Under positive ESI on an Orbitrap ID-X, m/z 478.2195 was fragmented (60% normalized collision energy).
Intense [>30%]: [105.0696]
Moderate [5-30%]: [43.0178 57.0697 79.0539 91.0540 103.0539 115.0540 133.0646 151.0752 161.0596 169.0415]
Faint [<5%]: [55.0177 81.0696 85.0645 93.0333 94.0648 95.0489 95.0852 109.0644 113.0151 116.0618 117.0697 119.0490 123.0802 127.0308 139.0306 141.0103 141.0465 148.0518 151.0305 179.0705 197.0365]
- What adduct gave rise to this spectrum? [M+NH4]+
- Proposed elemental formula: C22H33ClO8
- Annotate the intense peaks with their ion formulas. 169.0415 C9H10ClO+; 161.0596 C10H9O2+; 151.0752 C9H11O2+; 133.0646 C9H9O+; 105.0696 C8H9+; 91.0540 C7H7+; 79.0539 C6H7+; 57.0697 C4H9+
- Is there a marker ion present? 57.0697 = butyl cation
- What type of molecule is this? Lipids and lipid-like molecules > Prenol lipids > Monoterpenoids
- Groups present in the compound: ester; alcohol
- Translate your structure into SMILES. C(C(=O)OC1OC=C(COC(=O)CC(C)C)C2CC(OC(C)=O)C(O)(CCl)C12)C(C)C
- Give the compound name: Chlorovaltrate K
